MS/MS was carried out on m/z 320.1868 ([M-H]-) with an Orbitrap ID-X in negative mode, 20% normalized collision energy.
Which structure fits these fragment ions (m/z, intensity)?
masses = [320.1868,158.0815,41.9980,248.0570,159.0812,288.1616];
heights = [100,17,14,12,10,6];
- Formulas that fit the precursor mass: C18H27NO4 (+0.2 ppm), C13H28ClN5O2 (+2.9 ppm), C12H28N5O3P (+3.4 ppm), C19H23N5 (-4.0 ppm); 9 CHNOPSFCl formulas within 5 ppm
- Give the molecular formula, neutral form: C18H27NO4
- Product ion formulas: 159.0812 C11H11O-, 158.0815 C7H12NO3-, 41.9980 CNO-
- Going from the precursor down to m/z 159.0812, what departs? C7H15NO3
- Identify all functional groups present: amide; alcohol; methoxy; benzene ring
- Best-matching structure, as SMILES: COCCC(C)(O)CNC(=O)C1(c2ccccc2)CCOCC1
